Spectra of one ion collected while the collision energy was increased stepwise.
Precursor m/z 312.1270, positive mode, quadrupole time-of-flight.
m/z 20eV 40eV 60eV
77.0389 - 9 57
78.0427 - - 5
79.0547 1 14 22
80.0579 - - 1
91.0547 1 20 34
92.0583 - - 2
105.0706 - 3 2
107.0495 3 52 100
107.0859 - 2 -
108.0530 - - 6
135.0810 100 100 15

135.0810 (C9H11O+) is most intense at low collision energy but is overtaken by 107.0495 (C7H7O+) at high collision energy.
1. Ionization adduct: [M+H]+
2. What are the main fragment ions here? 135.0810 C9H11O+, 107.0495 C7H7O+, 91.0547 C7H7+, 79.0547 C6H7+, 77.0389 C6H5+
3. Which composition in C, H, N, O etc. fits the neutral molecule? C15H21NO4S
4. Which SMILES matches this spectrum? C(=O)(NCc1cccc(OCC)c1)C1CCCCS1(=O)=O
